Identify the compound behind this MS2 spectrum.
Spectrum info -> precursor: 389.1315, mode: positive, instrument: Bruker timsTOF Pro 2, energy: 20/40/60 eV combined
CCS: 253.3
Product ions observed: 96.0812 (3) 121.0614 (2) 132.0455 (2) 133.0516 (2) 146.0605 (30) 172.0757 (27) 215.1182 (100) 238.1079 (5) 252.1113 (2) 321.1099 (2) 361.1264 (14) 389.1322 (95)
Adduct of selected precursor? [M+Na]+. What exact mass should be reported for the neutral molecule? 366.1416. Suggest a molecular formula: C16H17F3N6O. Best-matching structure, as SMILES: FC(F)(F)Cn1nnnc1CN1CCCC(c2nc3ccccc3o2)C1.
